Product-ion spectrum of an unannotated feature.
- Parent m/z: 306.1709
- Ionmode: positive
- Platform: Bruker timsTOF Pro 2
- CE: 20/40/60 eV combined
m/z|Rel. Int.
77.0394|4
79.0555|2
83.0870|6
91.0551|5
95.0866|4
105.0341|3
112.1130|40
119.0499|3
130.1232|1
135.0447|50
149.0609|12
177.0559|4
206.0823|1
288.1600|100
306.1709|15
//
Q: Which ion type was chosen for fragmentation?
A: [M+H]+
Q: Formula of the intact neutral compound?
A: C17H23NO4
Q: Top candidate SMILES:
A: CC1(O)CCCN(C(=O)CCc2cccc3c2OCO3)CC1
Q: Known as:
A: 3-(1,3-dioxaindan-4-yl)-1-(4-hydroxy-4-methylazepan-1-yl)propan-1-one
